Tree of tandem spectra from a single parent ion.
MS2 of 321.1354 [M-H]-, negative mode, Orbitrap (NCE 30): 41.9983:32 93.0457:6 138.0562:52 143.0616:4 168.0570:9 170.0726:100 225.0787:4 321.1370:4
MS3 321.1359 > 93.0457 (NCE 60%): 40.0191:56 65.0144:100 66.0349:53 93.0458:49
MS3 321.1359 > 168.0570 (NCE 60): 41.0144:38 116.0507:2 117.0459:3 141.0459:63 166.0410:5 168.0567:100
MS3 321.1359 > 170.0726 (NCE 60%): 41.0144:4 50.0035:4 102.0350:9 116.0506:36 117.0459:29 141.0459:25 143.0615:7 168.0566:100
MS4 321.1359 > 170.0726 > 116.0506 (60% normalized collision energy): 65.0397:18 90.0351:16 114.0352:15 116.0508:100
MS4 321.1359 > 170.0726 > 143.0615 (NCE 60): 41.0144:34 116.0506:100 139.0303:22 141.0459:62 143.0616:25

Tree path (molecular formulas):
C18H17N4O2- -(C13H12N2O2)-> C5H5N2-
C18H17N4O2- -(C8H11NO2)-> C10H6N3-
C18H17N4O2- -(C8H9NO2)-> C10H8N3- -(C2H2N2)-> C8H6N-
C18H17N4O2- -(C8H9NO2)-> C10H8N3- -(CHN)-> C9H7N2-
{"formula": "C18H18N4O2", "smiles": "Cc1cc(C(=O)N2CCc3[nH]cnc3C2c2cccnc2)oc1C"}
